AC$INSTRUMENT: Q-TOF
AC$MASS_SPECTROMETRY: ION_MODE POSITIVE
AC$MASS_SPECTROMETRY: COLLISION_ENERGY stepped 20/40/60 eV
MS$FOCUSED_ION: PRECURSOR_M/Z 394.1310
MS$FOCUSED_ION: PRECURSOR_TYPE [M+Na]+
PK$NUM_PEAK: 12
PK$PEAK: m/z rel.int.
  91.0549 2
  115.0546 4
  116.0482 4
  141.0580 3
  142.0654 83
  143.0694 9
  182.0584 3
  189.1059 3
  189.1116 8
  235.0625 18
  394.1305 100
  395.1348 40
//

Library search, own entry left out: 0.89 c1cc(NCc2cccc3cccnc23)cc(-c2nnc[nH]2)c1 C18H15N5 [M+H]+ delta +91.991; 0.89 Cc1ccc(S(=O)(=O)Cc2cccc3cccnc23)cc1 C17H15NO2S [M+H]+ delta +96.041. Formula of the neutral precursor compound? C18H21N5O2S. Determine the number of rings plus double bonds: 11. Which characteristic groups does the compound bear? sulfonamide; benzene ring; pyridine. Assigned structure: CCc1nc2n(n1)CCCC2NS(=O)(=O)Cc1cccc2cccnc12.
